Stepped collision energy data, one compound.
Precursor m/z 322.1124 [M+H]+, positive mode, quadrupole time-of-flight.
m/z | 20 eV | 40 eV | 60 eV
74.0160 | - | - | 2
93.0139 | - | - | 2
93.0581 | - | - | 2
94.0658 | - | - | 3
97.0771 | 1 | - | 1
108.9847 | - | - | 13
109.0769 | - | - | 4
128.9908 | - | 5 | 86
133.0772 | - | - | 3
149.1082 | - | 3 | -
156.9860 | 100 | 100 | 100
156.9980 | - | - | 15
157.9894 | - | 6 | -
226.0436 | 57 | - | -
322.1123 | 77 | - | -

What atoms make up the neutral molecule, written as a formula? C16H17ClFN3O. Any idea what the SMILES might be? Fc1ccc(C(=O)N2CCCC2c2c(C)n[nH]c2C)c(Cl)c1.
